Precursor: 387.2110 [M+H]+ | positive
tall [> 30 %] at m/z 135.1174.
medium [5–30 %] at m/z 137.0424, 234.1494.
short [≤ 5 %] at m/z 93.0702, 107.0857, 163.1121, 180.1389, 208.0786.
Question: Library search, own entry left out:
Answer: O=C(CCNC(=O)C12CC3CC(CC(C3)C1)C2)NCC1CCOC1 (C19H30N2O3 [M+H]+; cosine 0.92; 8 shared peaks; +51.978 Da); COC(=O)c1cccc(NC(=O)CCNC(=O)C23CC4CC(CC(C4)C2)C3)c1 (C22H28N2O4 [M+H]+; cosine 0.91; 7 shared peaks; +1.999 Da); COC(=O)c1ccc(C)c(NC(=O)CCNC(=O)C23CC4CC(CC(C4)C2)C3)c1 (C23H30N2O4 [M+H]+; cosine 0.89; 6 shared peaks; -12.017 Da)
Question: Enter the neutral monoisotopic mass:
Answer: 386.2028
Question: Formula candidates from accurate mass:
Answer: C22H30N2O2S (+2.4 ppm), C20H32FO4P (+3.9 ppm), C19H26N6O3 (-7.5 ppm), C27H30S (-8.0 ppm); 76 CHNOPSFCl formulas within 10 ppm
Question: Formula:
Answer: C22H30N2O2S
Question: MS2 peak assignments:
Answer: 234.1494 C14H20NO2+; 163.1121 C11H15O+; 137.0424 C8H9S+; 135.1174 C10H15+
Question: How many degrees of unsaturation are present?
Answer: 9
Question: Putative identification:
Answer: 3-[(adamantan-1-yl)formamido]-N-[2-(phenylsulfanyl)ethyl]propanamide
Question: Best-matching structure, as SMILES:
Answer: O=C(CCNC(=O)C12CC3CC(CC(C3)C1)C2)NCCSc1ccccc1
Question: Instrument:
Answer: Bruker timsTOF Pro 2
Question: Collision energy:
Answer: 40 eV
Question: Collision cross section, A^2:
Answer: 202.1
